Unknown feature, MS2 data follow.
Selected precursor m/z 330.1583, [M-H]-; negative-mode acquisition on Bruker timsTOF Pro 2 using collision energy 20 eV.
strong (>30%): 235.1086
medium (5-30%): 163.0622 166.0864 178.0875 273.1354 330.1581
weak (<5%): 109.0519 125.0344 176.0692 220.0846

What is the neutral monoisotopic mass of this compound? 331.1644. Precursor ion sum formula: C16H20N5O3-. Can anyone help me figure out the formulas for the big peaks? 273.1354 C14H17N4O2-, 235.1086 C12H15N2O3-, 220.0846 C9H10N5O2-, 178.0875 C10H12NO2-, 166.0864 C9H12NO2-, 163.0622 C7H7N4O-, 125.0344 C5H5N2O2-, 109.0519 C4H5N4-. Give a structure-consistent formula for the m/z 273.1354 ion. C14H17N4O2-. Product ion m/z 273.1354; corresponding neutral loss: C2H3NO. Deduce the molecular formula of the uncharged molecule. C16H21N5O3. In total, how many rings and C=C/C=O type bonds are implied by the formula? 9. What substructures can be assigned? amide, furan. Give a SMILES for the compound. CCCc1occc1C(=O)N1Cc2nnc(C)n2CC1C(=O)NC.
